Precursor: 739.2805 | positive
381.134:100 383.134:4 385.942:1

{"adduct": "[2M+Na]+", "formula": "C20H23ClN2O2", "instrument": "Bruker timsTOF Pro 2", "collision_energy": "20 eV", "ccs": "264.7"}
